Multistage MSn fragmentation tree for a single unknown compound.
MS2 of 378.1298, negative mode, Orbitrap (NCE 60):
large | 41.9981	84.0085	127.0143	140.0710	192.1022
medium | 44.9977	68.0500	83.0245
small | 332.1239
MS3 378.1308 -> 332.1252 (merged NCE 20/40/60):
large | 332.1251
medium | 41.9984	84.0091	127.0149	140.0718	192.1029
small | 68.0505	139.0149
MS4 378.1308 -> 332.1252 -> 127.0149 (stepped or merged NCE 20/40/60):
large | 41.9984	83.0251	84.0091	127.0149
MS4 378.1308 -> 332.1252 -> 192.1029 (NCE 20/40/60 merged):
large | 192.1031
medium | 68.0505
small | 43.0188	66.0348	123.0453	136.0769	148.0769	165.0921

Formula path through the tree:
C17H20N3O7- -(CH2O2)-> C16H18N3O5- -(C12H15NO2)-> C4H3N2O3-
C17H20N3O7- -(CH2O2)-> C16H18N3O5- -(C5H4N2O3)-> C11H14NO2-
1. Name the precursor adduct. [M+HCOO]-
2. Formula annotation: C16H19N3O5
3. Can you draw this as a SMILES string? O=C(NC1C2CN(C(=O)c3coc(=O)[nH]3)CC21)C1CC2CCC1O2
